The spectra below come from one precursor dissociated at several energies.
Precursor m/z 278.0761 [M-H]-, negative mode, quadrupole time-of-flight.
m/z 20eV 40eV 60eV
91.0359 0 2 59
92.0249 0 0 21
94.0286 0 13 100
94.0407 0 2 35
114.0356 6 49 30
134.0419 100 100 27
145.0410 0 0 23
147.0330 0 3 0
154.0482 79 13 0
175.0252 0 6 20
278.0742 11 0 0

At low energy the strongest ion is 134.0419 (C5H6F2NO-), but at high energy 94.0286 (C5H4NO-) outgrows it.
Formula: C10H12F3N3O3
Smiles: CC(CC(=O)Nc1ccn(CC(=O)O)n1)C(F)(F)F
